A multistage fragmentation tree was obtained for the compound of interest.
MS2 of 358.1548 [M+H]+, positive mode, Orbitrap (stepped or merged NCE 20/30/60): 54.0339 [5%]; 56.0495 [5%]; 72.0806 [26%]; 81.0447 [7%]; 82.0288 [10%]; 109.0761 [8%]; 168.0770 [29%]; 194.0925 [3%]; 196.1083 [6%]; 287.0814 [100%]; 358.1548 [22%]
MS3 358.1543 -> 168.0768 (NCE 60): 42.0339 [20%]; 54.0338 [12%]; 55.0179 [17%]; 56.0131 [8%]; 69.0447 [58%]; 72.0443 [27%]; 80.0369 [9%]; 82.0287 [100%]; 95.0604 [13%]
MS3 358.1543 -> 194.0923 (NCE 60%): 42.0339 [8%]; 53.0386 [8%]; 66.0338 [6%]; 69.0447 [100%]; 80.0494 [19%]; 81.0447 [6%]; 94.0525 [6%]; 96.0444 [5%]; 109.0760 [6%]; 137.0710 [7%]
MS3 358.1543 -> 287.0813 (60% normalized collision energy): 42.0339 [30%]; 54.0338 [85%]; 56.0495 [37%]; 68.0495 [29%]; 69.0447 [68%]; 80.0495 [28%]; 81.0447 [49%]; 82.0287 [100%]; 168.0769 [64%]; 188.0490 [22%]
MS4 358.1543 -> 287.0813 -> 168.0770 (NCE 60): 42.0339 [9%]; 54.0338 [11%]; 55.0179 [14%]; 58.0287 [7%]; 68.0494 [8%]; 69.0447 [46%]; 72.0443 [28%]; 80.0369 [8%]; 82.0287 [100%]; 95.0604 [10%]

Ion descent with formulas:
C14H24N5O4S+ -(C7H14N2O2S)-> C7H10N3O2+
C14H24N5O4S+ -(C5H12N2O2S)-> C9H12N3O2+
C14H24N5O4S+ -(C4H9N)-> C10H15N4O4S+ -(C3H5NO2S)-> C7H10N3O2+
Neutral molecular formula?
C14H23N5O4S
Structure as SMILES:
Cn1c(N2CCC(NS(=O)(=O)N3CCCC3)C2)cc(=O)n(C)c1=O
